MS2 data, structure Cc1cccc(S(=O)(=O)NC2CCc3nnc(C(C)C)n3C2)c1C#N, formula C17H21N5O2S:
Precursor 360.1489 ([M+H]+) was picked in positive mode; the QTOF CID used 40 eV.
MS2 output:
<pre>
mz 95.061 intens 7 (C5H7N2+)
mz 110.072 intens 4 (C5H8N3+)
mz 116.050 intens 12 (C8H6N+)
mz 122.072 intens 13 (C6H8N3+)
mz 125.095 intens 100
mz 138.103 intens 39 (C7H12N3+)
mz 144.056 intens 5 (C8H6N3+)
mz 148.087 intens 6 (C8H10N3+)
mz 149.095 intens 9
mz 152.119 intens 17 (C8H14N3+)
mz 162.103 intens 8 (C9H12N3+)
mz 164.119 intens 100 (C9H14N3+)
mz 179.130 intens 12 (C9H15N4+)
mz 180.012 intens 14 (C8H6NO2S+)
mz 180.137 intens 12
mz 360.149 intens 51 (C17H22N5O2S+)
</pre>
CCS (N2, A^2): 180.2
